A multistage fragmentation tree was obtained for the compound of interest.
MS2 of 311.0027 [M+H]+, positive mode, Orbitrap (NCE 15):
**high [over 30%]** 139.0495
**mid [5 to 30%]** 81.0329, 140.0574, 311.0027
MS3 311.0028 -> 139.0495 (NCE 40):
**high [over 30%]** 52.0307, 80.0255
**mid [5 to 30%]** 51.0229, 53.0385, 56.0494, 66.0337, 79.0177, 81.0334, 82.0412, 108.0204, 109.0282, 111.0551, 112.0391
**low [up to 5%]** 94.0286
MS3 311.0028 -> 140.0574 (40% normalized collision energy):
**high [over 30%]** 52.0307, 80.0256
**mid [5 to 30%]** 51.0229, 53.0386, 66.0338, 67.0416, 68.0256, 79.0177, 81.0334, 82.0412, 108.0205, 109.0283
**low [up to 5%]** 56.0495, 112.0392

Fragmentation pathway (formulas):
C12H12BrN2O3+ -(C6H5BrO)-> C6H7N2O2+
C12H12BrN2O3+ -(C6H4BrO)-> C6H8N2O2+
Q: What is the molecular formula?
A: C12H11BrN2O3
Q: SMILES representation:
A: c1ccc(OCc2ccc(C(=O)NN)o2)c(Br)c1
